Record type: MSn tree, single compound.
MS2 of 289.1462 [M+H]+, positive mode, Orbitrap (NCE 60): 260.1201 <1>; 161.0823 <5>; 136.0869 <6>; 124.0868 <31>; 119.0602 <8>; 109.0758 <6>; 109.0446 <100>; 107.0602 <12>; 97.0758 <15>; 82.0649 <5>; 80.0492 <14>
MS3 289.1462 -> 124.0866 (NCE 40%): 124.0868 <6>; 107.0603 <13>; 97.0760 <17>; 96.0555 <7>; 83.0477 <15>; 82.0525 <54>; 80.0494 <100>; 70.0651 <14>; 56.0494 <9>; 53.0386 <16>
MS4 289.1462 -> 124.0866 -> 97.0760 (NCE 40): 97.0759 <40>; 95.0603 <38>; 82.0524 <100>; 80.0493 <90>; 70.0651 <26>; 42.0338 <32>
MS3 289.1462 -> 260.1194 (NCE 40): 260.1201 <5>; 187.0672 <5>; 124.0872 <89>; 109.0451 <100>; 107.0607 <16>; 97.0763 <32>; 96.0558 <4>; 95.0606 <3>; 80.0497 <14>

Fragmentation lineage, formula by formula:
C15H18FN4O+ -(C9H8FNO)-> C6H10N3+ -(CHN)-> C5H9N2+
C15H18FN4O+ -(CH3N)-> C14H15FN3O+
Which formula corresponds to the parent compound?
C15H17FN4O
Top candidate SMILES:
O=C(Cc1cccc(F)c1)Nc1cn[nH]c1C1CCNC1
Identify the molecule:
2-(3-fluorophenyl)-N-[5-(pyrrolidin-3-yl)-1H-pyrazol-4-yl]acetamide
